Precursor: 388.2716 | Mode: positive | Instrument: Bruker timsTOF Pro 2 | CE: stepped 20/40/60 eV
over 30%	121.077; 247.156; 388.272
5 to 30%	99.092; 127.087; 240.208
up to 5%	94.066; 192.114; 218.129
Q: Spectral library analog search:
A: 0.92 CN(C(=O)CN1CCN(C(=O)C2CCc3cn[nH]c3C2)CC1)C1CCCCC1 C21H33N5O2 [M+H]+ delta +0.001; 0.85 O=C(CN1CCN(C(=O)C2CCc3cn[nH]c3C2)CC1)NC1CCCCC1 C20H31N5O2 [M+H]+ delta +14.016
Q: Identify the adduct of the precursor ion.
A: [M+H]+
Q: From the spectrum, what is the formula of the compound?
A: C21H33N5O2
Q: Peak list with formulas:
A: 247.156 C13H19N4O+; 240.208 C13H26N3O+; 192.114 C10H14N3O+; 127.087 C6H11N2O+; 121.077 C7H9N2+; 99.092 C5H11N2+; 94.066 C6H8N+
Q: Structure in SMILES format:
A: CN(C(=O)CN1CCN(C(=O)C2CCc3[nH]ncc3C2)CC1)C1CCCCC1
Q: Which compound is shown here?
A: N-cyclohexyl-N-methyl-2-[4-(4,5,6,7-tetrahydro-1H-indazole-5-carbonyl)piperazin-1-yl]acetamide
